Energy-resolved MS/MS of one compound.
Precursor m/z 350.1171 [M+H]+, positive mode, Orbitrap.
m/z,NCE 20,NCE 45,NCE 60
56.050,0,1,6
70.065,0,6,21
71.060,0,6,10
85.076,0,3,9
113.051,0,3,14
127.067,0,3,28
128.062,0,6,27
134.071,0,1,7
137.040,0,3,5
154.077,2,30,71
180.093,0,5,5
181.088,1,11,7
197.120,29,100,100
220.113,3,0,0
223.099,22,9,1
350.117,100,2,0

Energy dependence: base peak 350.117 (C16H18ClFN5O+) at low CE -> 197.120 (C9H14FN4+) at high CE.
Fragments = 223.099 C10H12FN4O+, 197.120 C9H14FN4+, 181.088 C8H10FN4+, 154.077 C7H9FN3+, 128.062 C5H7FN3+, 113.051 C5H6FN2+, 71.060 C3H7N2+, 70.065 C4H8N+
Formula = C16H17ClFN5O
Smiles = Cc1ncnc(N2CCN(C(=O)Nc3ccccc3Cl)CC2)c1F
Name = N-(2-Chlorophenyl)-4-(5-fluoro-6-methylpyrimidin-4-yl)piperazine-1-carboxamide
